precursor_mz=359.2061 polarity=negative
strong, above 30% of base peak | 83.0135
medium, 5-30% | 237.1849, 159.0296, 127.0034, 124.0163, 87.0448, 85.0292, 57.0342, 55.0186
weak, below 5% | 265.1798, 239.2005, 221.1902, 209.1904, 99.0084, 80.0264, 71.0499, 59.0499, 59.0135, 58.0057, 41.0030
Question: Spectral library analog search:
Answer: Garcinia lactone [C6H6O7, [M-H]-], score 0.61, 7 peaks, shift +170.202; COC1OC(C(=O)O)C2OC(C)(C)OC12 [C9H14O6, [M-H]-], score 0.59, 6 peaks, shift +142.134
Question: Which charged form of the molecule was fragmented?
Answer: [M-H]-
Question: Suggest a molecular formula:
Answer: C18H32O7
Question: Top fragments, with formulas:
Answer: 159.0296 C6H7O5-, 127.0034 C5H3O4-, 124.0163 C6H4O3-, 87.0448 C4H7O2-, 85.0292 C4H5O2-, 83.0135 C4H3O2-, 57.0342 C3H5O-, 55.0186 C3H3O-
Question: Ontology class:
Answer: Carboxylic acids and derivatives / Tricarboxylic acids and derivatives
Question: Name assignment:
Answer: (2S,3S)-3-decyl-2-hydroxy-2-(3-methoxy-3-oxopropyl)butanedioic acid
Question: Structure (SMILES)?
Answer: CCCCCCCCCCC(C(=O)O)C(O)(CCC(=O)OC)C(=O)O
Question: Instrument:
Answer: Orbitrap ID-X
Question: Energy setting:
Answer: 60% (normalized)
